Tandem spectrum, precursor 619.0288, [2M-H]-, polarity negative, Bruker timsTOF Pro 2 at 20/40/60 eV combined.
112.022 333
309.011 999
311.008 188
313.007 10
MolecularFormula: C13H11ClN2O3S. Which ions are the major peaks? 309.011 C13H10ClN2O3S-, 112.022 C5H6NS-. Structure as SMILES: O=C(Cc1csc(C)n1)Nc1cc(Cl)cc(C(=O)O)c1.
